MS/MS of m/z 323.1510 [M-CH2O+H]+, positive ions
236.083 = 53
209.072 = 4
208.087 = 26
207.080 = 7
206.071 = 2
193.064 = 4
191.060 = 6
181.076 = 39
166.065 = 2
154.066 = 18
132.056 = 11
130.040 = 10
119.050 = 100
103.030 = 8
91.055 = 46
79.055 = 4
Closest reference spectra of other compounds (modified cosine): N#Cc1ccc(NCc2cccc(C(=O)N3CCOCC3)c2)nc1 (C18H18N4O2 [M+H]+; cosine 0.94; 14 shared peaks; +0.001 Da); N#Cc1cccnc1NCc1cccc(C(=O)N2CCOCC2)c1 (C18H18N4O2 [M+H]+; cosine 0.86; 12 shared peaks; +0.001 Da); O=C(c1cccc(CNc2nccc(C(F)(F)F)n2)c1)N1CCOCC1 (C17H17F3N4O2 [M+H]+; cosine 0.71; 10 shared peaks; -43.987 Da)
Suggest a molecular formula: C19H20N4O3
Fragment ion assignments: 119.050 C8H7O+; 103.030 C6H3N2+; 91.055 C7H7+
Diagnostic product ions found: 91.055 = benzyl/tropylium
Which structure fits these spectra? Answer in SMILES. Cn1c(=O)n(CCC(=O)NC(C(N)=O)c2ccccc2)c2ccccc21
MS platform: Bruker timsTOF Pro 2
CE: 40 eV
CCS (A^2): 182.3
